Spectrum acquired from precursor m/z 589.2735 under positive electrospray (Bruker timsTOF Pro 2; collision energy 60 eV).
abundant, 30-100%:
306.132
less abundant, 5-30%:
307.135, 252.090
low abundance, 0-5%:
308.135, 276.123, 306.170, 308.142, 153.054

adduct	[2M+Na]+
formula	C14H21NO5
smiles	O=C(COCC1CC1)N1CC2COCCC2(C(=O)O)C1
